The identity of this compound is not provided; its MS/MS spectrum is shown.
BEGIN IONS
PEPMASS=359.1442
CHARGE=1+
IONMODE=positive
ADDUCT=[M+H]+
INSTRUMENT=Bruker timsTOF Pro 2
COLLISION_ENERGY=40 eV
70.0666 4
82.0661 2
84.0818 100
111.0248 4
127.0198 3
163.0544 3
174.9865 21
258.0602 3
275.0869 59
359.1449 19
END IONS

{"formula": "C16H23FN2O4S", "smiles": "O=S(=O)(NCC1CCCN1)c1ccc(OC2CCOCC2)c(F)c1", "name": "3-fluoro-4-(oxan-4-yloxy)-N-[(pyrrolidin-2-yl)methyl]benzene-1-sulfonamide"}
